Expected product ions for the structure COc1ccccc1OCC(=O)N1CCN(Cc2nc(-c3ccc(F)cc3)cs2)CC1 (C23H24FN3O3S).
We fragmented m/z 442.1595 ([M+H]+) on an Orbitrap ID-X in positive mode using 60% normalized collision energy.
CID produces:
m/z 56.049 I 288 "C3H6N+"; m/z 70.065 I 907 "C4H8N+"; m/z 82.065 I 254 "C5H8N+"; m/z 84.068 I 649 "C4H8N2+"; m/z 97.076 I 898 "C5H9N2+"; m/z 98.084 I 195 "C5H10N2+"; m/z 99.091 I 812 "C5H11N2+"; m/z 111.091 I 388 "C6H11N2+"; m/z 112.099 I 282 "C6H12N2+"; m/z 122.036 I 548; m/z 137.060 I 769 "C8H9O2+"; m/z 140.094 I 181 "C7H12N2O+"; m/z 152.009 I 999; m/z 192.028 I 548 "C10H7FNS+"; m/z 208.097 I 264 "C11H14NO3+"; m/z 263.140 I 542 "C14H19N2O3+"
